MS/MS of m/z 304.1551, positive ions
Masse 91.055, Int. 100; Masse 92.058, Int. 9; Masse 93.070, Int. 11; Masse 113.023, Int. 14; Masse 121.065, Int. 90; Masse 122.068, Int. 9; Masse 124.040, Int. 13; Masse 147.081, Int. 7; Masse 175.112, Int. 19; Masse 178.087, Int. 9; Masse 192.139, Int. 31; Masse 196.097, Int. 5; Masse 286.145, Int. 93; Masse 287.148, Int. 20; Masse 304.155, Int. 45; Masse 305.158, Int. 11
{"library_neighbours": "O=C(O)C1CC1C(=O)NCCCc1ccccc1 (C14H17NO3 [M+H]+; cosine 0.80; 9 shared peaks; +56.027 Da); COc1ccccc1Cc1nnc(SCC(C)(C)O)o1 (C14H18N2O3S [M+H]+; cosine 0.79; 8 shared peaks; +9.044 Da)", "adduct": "[M+H]+", "formula": "C17H21NO4", "fragments": "286.145 C17H20NO3+, 192.139 C12H18NO+, 175.112 C12H15O+, 124.040 C6H6NO2+, 121.065 C8H9O+, 113.023 C5H5O3+, 93.070 C7H9+, 91.055 C7H7+", "smiles": "C(c1ccccc1OC)C1CCCN1C(=O)C1CC1C(=O)O", "name": "2-{2-[(2-methoxyphenyl)methyl]pyrrolidine-1-carbonyl}cyclopropane-1-carboxylic acid", "instrument": "Bruker timsTOF Pro 2", "collision_energy": "20/40/60 eV combined", "ccs": "165.6"}
